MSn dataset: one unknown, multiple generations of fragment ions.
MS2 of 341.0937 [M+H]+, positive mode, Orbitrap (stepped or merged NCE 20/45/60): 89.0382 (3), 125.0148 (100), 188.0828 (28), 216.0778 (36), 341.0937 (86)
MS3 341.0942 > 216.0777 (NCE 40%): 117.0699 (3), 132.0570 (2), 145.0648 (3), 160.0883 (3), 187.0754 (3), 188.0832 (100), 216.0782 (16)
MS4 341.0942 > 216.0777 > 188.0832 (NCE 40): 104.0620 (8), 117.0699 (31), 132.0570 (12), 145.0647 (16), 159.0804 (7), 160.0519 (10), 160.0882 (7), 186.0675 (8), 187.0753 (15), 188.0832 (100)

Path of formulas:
C20H18ClO3+ -(C7H6Cl)-> C13H12O3+ -(CO)-> C12H12O2+
Molecular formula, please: C20H17ClO3
Translate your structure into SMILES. O=c1oc2cc(OCc3ccccc3Cl)ccc2c2c1CCCC2
